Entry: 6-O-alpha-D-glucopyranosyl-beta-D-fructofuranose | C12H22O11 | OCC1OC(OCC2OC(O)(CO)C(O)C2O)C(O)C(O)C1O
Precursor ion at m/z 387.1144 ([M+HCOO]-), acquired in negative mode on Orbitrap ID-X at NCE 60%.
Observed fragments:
Tall (above 30% of base peak): 59.013 [C2H3O2-]	71.013 [C3H3O2-]	89.024 [C3H5O3-]	101.024 [C4H5O3-] | Medium (5-30%): 73.029 [C3H5O2-]	85.029 [C4H5O2-]	113.024 [C5H5O3-]	119.034 [C4H7O4-] | Short (below 5%): 44.998 [CHO2-]	55.018 [C3H3O-]	83.013 [C4H3O2-]	95.013 [C5H3O2-]
